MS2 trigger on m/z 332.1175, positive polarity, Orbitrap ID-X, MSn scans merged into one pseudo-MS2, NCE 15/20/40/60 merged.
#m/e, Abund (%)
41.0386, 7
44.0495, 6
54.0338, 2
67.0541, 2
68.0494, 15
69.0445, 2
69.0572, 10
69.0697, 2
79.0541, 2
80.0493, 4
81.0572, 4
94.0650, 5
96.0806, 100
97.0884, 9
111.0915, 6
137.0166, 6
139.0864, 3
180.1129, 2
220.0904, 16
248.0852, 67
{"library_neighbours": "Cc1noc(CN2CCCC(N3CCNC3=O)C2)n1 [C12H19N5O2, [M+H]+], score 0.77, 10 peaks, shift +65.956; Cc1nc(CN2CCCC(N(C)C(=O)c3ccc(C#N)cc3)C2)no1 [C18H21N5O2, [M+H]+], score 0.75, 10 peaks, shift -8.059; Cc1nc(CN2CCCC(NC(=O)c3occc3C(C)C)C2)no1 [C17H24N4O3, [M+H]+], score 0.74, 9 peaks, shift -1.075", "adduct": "[M+H]+", "candidate_formulas": "C15H17N5O2S (-0.2 ppm), C12H21ClF3N3S (+1.6 ppm), C15H14F5N3 (-1.7 ppm), C17H18ClN3O2 (+4.4 ppm); 29 CHNOPSFCl formulas within 5 ppm", "formula": "C15H17N5O2S", "fragments": "248.0852 C12H14N3OS+, 220.0904 C11H14N3S+, 97.0884 C6H11N+, 96.0806 C6H10N+, 69.0572 C4H7N+, 68.0494 C4H6N+, 44.0495 C2H6N+, 41.0386 C3H5+", "smiles": "Cc1noc(C2CCCCN2Cc2nc(-c3cccs3)no2)n1", "name": "2-(3-METHYL-1,2,4-OXADIAZOL-5-YL)-1-{[3-(THIOPHEN-2-YL)-1,2,4-OXADIAZOL-5-YL]METHYL}PIPERIDINE"}
